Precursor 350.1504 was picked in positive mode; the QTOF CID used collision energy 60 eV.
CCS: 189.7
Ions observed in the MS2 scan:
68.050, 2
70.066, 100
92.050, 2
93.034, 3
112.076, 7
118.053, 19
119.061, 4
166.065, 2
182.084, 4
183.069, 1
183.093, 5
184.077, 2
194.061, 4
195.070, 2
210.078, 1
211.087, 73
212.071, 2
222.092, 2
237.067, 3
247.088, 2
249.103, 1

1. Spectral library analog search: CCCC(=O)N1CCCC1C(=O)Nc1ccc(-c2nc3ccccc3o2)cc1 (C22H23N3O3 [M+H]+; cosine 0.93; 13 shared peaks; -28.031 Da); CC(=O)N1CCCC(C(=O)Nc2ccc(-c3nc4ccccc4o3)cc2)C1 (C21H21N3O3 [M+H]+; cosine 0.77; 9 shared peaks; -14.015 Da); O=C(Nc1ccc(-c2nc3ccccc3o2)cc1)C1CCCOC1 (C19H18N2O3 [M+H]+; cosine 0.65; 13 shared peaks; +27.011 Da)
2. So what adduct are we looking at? [M+H]+
3. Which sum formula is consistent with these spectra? C20H19N3O3
4. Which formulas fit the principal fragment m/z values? 211.087 C13H11N2O+, 183.093 C12H11N2+, 182.084 C12H10N2+, 112.076 C6H10NO+, 70.066 C4H8N+
5. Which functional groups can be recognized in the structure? amide, benzene ring, pyrrolidine
6. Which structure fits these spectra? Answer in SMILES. CC(=O)N1CCCC1C(=O)Nc1ccc(-c2nc3ccccc3o2)cc1
